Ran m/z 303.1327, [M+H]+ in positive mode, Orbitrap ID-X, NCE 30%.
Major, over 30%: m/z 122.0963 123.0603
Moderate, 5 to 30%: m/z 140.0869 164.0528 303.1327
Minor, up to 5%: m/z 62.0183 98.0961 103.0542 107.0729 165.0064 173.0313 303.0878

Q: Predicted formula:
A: C17H19FN2S
Q: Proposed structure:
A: N(C(=S)NCCc1ccc(F)cc1)c1cc(C)ccc1C
